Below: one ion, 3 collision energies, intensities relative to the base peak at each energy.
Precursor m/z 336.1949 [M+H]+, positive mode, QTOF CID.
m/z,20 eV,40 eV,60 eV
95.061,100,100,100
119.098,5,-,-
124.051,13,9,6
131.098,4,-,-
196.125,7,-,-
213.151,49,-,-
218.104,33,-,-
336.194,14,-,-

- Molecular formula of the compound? C15H22FN7O
- Deduced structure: Cn1cc(CN2CC(F)CC2CNC(=O)Nc2ccnn2C)cn1
